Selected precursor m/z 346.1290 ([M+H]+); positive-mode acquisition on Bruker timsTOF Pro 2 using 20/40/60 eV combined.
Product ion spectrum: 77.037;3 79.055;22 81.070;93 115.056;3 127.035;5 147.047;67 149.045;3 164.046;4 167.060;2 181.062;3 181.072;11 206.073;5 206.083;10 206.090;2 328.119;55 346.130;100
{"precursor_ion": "C16H22F2NO3S+", "formula": "C16H21F2NO3S", "rdbe": "6", "groups": "alcohol; tertiary amine; benzene ring; pyrrolidine; aryl fluoride", "smiles": "O=S1(=O)CCC(CN2CC(O)CC2c2ccc(F)c(F)c2)CC1"}
